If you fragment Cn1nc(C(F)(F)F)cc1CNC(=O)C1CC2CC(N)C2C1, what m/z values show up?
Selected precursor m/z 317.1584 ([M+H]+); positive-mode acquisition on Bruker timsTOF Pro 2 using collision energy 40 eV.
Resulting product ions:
m/z: 77.039; 79.055; 91.054; 93.070; 95.086; 121.065; 138.092; 163.048
Rel. Int.: 4; 3; 5; 13; 11; 6; 10; 100
ion: C6H5+; -; C7H7+; C7H9+; C7H11+; C8H9O+; C8H12NO+; C6H6F3N2+
